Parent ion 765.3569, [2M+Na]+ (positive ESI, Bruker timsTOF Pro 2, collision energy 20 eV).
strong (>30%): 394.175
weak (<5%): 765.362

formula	C20H25N3O4
fragments	394.175 C20H25N3NaO4+
rdbe	10
